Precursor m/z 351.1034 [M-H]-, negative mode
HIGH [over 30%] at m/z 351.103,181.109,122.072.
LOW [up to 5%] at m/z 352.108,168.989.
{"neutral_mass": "352.1102", "candidate_formulas": "C17H16N6OS (+0.1 ppm), C16H18ClFN4O2 (+1.3 ppm), C13H24N2O5S2 (-5.6 ppm), C19H25ClS2 (+5.8 ppm), C14H26ClN2O2PS (-9.8 ppm); 100 CHNOPSFCl formulas within 10 ppm", "formula": "C16H18ClFN4O2", "fragments": "181.109 C8H13N4O-; 122.072 C6H8N3-", "smiles": "Cc1n[nH]c(C2CCC(CNC(=O)Cc3ccc(F)cc3Cl)O2)n1", "instrument": "Bruker timsTOF Pro 2", "collision_energy": "stepped 20/40/60 eV", "ccs": "186.4"}
